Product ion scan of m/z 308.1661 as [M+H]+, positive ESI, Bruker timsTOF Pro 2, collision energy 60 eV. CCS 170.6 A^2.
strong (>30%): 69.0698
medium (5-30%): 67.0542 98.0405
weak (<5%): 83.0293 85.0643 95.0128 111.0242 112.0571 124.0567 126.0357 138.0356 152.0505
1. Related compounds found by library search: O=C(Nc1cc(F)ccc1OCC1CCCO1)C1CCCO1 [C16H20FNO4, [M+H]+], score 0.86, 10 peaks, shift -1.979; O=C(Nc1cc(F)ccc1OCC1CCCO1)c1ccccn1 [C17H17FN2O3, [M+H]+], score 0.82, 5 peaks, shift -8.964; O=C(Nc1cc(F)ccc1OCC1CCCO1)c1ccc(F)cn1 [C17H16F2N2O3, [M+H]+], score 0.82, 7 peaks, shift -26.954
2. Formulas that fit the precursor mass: C17H22FNO3 (+1.5 ppm), C11H23FN5O2P (+4.8 ppm), C12H22F5NO2 (+5.7 ppm); 21 CHNOPSFCl formulas within 10 ppm
3. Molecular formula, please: C17H22FNO3
4. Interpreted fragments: 138.0356 C7H5FNO+, 126.0357 C6H5FNO+, 98.0405 C5H5FN+, 69.0698 C5H9+, 67.0542 C5H7+
5. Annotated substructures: amide; benzene ring; aryl fluoride
6. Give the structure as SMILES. O=C(Nc1cc(F)ccc1OCC1CCCO1)C1CCCC1
